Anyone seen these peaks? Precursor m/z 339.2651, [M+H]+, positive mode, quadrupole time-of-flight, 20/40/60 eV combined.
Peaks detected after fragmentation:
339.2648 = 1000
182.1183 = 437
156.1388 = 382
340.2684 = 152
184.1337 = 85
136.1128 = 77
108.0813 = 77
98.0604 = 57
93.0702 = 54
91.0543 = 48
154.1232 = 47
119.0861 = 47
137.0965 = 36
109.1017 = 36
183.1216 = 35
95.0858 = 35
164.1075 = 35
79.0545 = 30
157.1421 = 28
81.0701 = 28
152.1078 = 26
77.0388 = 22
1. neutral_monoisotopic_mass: 338.2569
2. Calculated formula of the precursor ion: C19H35N2O3+
3. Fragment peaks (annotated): 184.1337 C10H18NO2+, 182.1183 C10H16NO2+, 156.1388 C9H18NO+, 136.1128 C9H14N+, 108.0813 C7H10N+
4. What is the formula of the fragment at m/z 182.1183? C10H16NO2+
5. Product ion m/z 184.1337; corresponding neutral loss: C9H17NO
6. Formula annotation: C19H34N2O3
7. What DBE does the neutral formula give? 4
8. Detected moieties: urea, pyrrolidine
9. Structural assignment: CC(C)C1OCCCC1CNC(=O)N1CCCC1C1CCOCC1
10. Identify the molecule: 2-(oxan-4-yl)-N-{[2-(propan-2-yl)oxan-3-yl]methyl}pyrrolidine-1-carboxamide
